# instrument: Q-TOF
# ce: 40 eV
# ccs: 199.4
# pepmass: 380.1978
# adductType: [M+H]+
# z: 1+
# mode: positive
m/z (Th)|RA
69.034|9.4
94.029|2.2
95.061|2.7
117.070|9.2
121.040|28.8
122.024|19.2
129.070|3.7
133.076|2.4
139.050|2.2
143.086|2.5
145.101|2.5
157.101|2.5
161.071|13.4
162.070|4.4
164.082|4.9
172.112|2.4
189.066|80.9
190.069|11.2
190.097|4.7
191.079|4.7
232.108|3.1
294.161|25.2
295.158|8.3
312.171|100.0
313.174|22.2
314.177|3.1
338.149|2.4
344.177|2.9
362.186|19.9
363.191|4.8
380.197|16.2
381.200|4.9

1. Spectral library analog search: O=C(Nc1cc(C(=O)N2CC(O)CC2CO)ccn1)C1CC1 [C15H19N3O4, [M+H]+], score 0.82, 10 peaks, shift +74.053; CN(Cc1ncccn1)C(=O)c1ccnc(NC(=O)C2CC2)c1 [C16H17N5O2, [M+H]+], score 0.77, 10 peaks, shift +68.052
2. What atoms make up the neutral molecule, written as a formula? C22H25N3O3
3. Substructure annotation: amide; alcohol; benzene ring; pyridine; piperidine
4. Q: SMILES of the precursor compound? O=C(Nc1cc(C(=O)N2CCC(c3ccccc3)C(CO)C2)ccn1)C1CC1
5. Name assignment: N-{4-[(3R,4R)-3-(hydroxymethyl)-4-phenylpiperidine-1-carbonyl]pyridin-2-yl}cyclopropanecarboxamide
